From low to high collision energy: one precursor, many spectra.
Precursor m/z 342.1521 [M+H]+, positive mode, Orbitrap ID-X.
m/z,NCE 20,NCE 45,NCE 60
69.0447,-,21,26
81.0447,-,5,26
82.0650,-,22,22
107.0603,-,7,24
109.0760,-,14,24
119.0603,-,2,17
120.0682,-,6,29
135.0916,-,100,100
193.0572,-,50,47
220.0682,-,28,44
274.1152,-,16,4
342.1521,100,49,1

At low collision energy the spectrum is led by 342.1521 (C18H18F2N5+); at high energy, 135.0916 (C8H11N2+) takes over.
Formula	C18H17F2N5
Smiles	Fc1cccc(F)c1-c1ccc(N2CCC(c3ncc[nH]3)CC2)nn1
